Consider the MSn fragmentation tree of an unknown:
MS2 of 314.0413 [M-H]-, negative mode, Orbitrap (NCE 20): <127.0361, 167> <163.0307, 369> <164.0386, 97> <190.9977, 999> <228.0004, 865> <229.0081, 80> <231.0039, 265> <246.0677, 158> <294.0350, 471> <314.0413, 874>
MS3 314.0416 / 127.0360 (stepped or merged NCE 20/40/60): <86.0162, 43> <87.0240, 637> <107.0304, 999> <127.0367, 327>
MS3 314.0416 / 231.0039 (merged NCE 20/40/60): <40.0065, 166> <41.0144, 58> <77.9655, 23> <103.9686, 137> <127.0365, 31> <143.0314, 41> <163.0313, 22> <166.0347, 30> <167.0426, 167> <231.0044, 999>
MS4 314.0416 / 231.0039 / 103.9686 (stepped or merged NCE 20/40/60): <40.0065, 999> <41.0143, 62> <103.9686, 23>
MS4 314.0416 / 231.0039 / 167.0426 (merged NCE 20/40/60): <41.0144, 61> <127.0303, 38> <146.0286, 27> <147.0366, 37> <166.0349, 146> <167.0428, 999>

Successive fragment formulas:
C12H10F2N3O3S-, minus C5H5N3O3S gives C7H5F2-
formula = C12H11F2N3O3S
smiles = Cc1cc(F)c(S(=O)(=O)Nc2nnc(C3CC3)o2)cc1F
